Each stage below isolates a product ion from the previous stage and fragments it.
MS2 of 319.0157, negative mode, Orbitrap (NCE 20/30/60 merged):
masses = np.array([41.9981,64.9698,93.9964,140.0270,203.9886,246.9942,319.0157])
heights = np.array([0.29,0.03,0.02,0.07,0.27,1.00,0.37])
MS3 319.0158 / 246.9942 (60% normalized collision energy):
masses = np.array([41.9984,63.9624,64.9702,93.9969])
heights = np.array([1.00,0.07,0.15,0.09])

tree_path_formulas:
C11H12ClN2O5S-, minus C3H4O2 gives C8H8ClN2O3S-
Q: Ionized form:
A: [M-H]-
Q: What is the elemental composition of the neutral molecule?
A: C11H13ClN2O5S
Q: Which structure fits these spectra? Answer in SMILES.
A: CN(CCC(=O)O)S(=O)(=O)c1cc(Cl)cc(C(N)=O)c1
Q: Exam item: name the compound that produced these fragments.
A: 3-(N-methyl-3-carbamoyl-5-chlorobenzenesulfonamido)propanoic acid
